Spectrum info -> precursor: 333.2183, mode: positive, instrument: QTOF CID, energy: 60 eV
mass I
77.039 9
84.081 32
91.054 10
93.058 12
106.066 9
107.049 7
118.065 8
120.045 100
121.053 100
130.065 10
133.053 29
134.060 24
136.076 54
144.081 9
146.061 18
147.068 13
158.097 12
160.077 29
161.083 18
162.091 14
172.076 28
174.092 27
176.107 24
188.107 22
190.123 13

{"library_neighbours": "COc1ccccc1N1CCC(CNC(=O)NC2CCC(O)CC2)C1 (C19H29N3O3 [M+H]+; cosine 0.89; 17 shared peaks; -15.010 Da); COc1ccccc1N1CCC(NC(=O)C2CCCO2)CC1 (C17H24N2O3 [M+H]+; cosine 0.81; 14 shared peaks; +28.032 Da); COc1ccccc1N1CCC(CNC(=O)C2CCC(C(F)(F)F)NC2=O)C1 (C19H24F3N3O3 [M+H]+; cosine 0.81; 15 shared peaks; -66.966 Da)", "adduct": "[M+H]+", "candidate_formulas": "C16H29FN2O4 (-0.3 ppm), C12H28N8OS (+1.0 ppm), C19H28N2O3 (+3.1 ppm), C14H29ClN6O (+5.7 ppm), C13H29N6O2P (+6.2 ppm); 19 CHNOPSFCl formulas within 10 ppm", "formula": "C19H28N2O3", "fragments": "136.076 C8H10NO+; 121.053 C7H7NO+; 120.045 C7H6NO+", "smiles": "COc1ccccc1N1CCC(CNC(=O)COC2CCCC2)C1"}
